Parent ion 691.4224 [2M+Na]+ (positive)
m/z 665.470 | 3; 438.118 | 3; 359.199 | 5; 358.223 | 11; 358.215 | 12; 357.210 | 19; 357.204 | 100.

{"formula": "C18H27FN4O", "precursor_ion": "C36H54F2N8NaO2+", "rdbe": "7", "instrument": "Bruker timsTOF Pro 2", "collision_energy": "20 eV", "ccs": "263.8"}
